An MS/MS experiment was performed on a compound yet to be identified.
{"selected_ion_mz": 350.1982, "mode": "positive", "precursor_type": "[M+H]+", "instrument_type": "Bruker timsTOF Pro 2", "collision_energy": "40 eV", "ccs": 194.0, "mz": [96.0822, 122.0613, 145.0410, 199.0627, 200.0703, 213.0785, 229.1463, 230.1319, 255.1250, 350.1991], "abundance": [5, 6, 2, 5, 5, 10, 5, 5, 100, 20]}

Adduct [M+H]+ -> M = 350.1982 - 1.0073 = 349.1909 Da
A 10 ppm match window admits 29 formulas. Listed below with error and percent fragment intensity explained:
C12H25ClFN9 +1.1 ppm, 100%
C20H23N5O +1.9 ppm, 100%
C18H28N3O2P -2.8 ppm, 100%
C19H27NO5 +5.7 ppm, 95%
C17H29F2NO2S +6.3 ppm, 92%
Candidate C20H23N5O preferred (+1.9 ppm, RDBE 12); candidates such as C12H25ClFN9 achieve the same coverage only with more heteroatom kinds.
Explained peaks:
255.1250 C14H15N4O+, loss of C6H9N
229.1463 C13H17N4+, loss of C7H7NO
213.0785 C11H9N4O+, loss of C9H15N
199.0627 C10H7N4O+, loss of C10H17N
122.0613 C7H8NO+, loss of C13H16N4
Which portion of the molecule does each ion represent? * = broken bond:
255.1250 *C(=O)Nc1ccc(-c2nnc3n2CCCCC3)cc1
229.1463 *Nc1ccc(-c2nnc3n2CCCCC3)cc1
122.0613 *C(=O)c1c(C)ccn1C
Solution: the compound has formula C20H23N5O and SMILES Cc1ccn(C)c1C(=O)Nc1ccc(-c2nnc3n2CCCCC3)cc1.
